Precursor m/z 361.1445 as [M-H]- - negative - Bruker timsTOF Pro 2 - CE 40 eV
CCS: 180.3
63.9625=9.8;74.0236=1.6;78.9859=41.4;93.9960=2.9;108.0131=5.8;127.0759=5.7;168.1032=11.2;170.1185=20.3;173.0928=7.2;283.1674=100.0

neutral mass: 362.1512
candidate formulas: C13H20F2N6O4 (+1.0 ppm), C15H26N2O6S (+1.7 ppm), C18H28F2OS2 (-8.8 ppm); 87 CHNOPSFCl formulas within 10 ppm
formula: C15H26N2O6S
fragments: 283.1674 C14H23N2O4-, 170.1185 C9H16NO2-, 78.9859 CH3O2S-
smiles: CS(=O)(=O)N(CC(=O)O)CC1CN(C(=O)C2CCCCC2)CCO1
